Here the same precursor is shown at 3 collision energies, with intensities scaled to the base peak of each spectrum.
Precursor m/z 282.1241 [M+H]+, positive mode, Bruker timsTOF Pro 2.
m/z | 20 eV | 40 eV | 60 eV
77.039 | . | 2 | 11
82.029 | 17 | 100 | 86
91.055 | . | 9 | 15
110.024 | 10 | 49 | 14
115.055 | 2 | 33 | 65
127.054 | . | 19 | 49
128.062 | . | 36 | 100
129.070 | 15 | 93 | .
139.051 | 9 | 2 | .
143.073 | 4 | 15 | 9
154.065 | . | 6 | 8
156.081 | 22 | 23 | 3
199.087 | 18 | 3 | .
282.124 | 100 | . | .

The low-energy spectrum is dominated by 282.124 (C16H16N3O2+), the high-energy spectrum by 128.062 (C10H8+).
FRAGMENTS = 199.087 C12H11N2O+; 156.081 C11H10N+; 143.073 C10H9N+; 129.070 C10H9+; 128.062 C10H8+; 127.054 C10H7+; 115.055 C9H7+; 110.024 C5H4NO2+
FORMULA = C16H15N3O2
SMILES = Cc1cc(C(=O)N2CC(C#N)C(c3ccccc3)C2)on1
